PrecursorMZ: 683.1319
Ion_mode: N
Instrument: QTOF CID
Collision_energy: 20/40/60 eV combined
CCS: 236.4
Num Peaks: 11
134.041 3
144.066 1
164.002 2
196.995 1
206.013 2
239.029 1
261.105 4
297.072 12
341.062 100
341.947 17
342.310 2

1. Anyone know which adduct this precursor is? [2M-H]-
2. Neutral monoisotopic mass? 342.0686
3. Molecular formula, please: C14H15FN2O5S
4. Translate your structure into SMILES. O=C(O)CC1COCCN1S(=O)(=O)c1c[nH]c2cccc(F)c12
